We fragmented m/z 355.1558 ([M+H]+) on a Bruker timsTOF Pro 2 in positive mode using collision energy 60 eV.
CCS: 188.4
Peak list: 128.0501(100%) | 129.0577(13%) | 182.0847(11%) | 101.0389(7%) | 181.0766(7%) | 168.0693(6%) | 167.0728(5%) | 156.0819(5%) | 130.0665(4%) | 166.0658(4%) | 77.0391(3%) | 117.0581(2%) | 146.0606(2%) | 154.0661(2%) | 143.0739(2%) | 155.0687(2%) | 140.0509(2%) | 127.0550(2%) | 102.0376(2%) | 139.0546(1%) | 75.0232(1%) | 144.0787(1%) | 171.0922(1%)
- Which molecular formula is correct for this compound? C22H18N4O
- Proper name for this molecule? 1-{1-phenyl-1H,4H,5H,6H,7H-pyrazolo[4,3-c]pyridine-5-carbonyl}isoquinoline
- Structural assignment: O=C(c1nccc2ccccc12)N1CCc2c(cnn2-c2ccccc2)C1
